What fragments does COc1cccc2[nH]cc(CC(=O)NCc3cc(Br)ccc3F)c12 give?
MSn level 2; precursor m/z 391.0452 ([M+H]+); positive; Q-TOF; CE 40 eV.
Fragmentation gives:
186.9563 8
160.0765 100
132.0817 9
130.0656 21
117.0578 2
Ion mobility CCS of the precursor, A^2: 182.2
